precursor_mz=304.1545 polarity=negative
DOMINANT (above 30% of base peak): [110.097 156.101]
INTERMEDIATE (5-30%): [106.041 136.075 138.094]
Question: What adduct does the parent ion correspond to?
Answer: [M-H]-
Question: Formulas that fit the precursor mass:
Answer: C12H23F4NO3 (+1.2 ppm), C18H24FNS (+1.4 ppm), C17H23NO4 (-3.1 ppm), C15H22F3NO2 (+5.0 ppm); 18 CHNOPSFCl formulas within 10 ppm
Question: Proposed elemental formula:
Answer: C17H23NO4
Question: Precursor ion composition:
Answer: C17H22NO4-
Question: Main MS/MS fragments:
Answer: 156.101 C8H14NO2-; 110.097 C7H12N-; 106.041 C7H6O-
Question: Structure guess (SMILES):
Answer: COc1cccc(CC(=O)N2CCCCC2CCC(=O)O)c1
Question: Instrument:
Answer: Bruker timsTOF Pro 2
Question: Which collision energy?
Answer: 60 eV
Question: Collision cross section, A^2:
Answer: 248.4
